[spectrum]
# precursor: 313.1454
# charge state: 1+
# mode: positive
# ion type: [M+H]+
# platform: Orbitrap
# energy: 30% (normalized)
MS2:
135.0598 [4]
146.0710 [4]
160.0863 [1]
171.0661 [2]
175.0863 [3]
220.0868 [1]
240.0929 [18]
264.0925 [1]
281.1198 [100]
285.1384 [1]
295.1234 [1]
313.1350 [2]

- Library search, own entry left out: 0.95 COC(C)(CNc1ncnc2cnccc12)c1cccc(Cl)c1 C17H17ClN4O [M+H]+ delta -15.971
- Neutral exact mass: 312.1386
- Formula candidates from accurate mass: C10H25N4O3PS (-1.2 ppm), C17H17FN4O (-1.7 ppm), C16H21FO5 (+2.6 ppm), C10H14F2N10 (+3.3 ppm), C12H26ClN2O3P (+3.7 ppm); 19 CHNOPSFCl formulas within 5 ppm
- Composition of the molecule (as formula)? C17H17FN4O
- Neutral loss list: CH4O (methanol) to 281.1198
- Which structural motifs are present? methoxy, benzene ring, pyridine, pyrimidine, aryl fluoride
- Structure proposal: COC(C)(CNc1ncnc2ncccc12)c1ccccc1F
- Library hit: N-[2-(2-Fluorophenyl)-2-methoxypropyl]pyrido[2,3-d]pyrimidin-4-amine
